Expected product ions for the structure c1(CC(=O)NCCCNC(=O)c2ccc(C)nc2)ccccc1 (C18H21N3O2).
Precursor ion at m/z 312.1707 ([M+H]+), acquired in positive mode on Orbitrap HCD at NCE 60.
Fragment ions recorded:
91.054 30
92.049 30
120.044 100
177.102 15
